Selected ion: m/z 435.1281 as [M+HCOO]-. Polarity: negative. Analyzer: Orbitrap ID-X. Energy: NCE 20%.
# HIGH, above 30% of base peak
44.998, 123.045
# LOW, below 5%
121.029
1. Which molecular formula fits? C20H22O8
2. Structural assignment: c1(C(=O)OCC2OC(Oc3ccccc3CO)C(O)C(O)C2O)ccccc1
3. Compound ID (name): Populin
